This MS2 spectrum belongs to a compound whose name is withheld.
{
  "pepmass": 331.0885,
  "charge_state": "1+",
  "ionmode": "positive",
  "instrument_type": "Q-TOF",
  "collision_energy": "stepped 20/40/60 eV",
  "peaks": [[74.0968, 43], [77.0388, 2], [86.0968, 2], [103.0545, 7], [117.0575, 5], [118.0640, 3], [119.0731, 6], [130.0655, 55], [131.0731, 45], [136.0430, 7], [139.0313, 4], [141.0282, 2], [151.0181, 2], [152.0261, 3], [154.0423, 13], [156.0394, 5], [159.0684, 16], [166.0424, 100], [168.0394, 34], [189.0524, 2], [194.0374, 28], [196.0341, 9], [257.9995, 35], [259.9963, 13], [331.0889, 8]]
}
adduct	[M+H]+
neutral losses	C4H11N (diethylamine) to 257.9995
formula	C14H19ClN2O3S
groups	amide; sulfonamide; benzene ring; aryl chloride
smiles	CCN(CC)S(=O)(=O)CC(=O)N1CCc2ccc(Cl)cc21
name	2-(6-chloro-2,3-dihydro-1H-indol-1-yl)-N,N-diethyl-2-oxoethane-1-sulfonamide
